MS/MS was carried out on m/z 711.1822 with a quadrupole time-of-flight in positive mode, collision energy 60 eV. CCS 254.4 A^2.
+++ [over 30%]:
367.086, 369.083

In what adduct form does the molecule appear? [2M+Na]+. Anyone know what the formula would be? C15H21ClN2O3S.
